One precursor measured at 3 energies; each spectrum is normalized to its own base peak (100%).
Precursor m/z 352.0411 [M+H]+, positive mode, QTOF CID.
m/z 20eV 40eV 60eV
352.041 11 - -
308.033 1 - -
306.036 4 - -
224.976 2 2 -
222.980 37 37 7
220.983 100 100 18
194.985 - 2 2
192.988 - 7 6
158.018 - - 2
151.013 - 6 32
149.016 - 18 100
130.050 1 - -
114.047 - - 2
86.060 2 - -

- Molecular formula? C16H14ClNO4S
- Enter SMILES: O=C(O)C1CN(C(=O)c2ccc(-c3ccc(Cl)cc3)s2)CCO1
